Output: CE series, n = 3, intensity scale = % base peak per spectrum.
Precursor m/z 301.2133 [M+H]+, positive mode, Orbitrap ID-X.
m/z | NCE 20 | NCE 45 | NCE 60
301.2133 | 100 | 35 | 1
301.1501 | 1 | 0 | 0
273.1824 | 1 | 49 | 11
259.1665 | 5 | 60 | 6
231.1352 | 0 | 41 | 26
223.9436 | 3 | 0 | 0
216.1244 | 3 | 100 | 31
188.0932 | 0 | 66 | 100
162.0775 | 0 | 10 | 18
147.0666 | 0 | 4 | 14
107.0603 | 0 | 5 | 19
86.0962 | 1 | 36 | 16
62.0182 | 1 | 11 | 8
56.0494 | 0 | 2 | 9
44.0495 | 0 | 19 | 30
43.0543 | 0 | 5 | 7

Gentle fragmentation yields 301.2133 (C16H25N6+) as the main ion, while stronger fragmentation makes 188.0932 (C9H10N5+) the main ion.
Formula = C16H24N6
Smiles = C1(c2nnc3ccc(N4CCN(C(C)C)CC4)nn23)CCC1
Name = 1-{3-CYCLOBUTYL-[1,2,4]TRIAZOLO[4,3-B]PYRIDAZIN-6-YL}-4-(PROPAN-2-YL)PIPERAZINE
